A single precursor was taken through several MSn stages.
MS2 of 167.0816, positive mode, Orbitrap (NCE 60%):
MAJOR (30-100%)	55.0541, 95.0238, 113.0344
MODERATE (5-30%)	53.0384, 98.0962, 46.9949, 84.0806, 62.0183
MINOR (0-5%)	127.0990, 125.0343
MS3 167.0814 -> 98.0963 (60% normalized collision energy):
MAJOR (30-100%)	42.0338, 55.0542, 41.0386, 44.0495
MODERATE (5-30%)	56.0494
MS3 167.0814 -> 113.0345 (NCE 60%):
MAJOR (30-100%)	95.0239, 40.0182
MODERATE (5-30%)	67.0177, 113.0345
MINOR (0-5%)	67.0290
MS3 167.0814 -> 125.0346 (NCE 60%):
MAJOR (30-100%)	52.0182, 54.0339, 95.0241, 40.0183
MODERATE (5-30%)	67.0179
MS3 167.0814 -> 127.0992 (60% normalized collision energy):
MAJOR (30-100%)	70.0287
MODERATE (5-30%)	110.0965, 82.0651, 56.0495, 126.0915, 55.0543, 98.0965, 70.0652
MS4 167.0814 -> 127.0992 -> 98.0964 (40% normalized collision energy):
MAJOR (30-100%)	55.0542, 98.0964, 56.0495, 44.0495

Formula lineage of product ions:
C8H11N2O2+ -(C4H6)-> C4H5N2O2+
C8H11N2O2+ -(C3H6)-> C5H5N2O2+
Selected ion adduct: [M+H]+. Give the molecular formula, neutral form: C8H10N2O2. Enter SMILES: O=C(O)c1ccnn1CC1CC1. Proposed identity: 1-(cyclopropylmethyl)-1H-pyrazole-5-carboxylic acid.
